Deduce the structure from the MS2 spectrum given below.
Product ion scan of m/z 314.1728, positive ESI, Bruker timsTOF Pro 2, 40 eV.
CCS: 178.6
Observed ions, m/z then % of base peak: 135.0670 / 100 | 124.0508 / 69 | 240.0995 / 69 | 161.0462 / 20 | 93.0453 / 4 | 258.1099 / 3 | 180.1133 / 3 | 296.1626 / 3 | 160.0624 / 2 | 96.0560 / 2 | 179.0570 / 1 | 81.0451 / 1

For [M+H]+ the neutral molecule weighs 314.1728 - 1.0073 = 313.1655.
Formula: C15H19N7O, +1.3 ppm, RDBE 10 (one of 28 candidates at 10 ppm).
Given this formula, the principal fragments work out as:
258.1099 C11H12N7O+, loss of C4H8
240.0995 C11H10N7+, loss of C4H10O
161.0462 C7H5N4O+, loss of C8H15N3
135.0670 C6H7N4+, loss of C9H13N3O
124.0508 C5H6N3O+, loss of C10H14N4
The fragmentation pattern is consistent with CCC(C)n1nc(NC(=O)c2nc3nccc(C)n3n2)cc1C, formula C15H19N7O.
